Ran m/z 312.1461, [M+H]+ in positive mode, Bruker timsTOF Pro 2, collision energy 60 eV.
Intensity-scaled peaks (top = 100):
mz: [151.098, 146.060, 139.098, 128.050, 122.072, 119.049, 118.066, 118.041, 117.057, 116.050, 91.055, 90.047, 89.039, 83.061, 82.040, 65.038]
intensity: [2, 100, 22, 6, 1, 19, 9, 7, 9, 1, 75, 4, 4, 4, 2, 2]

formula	C16H17N5O2
smiles	n1nc(C2CC2)n(C)c1NC(=O)CN1Cc2ccccc2C1=O
